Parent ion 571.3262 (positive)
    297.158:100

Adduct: [2M+Na]+
Neutral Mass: 274.1681
Formula: C16H22N2O2
Fragments: 297.158 C16H22N2NaO2+
Instrument: Bruker timsTOF Pro 2
Collision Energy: 20 eV
Ccs: 222.1
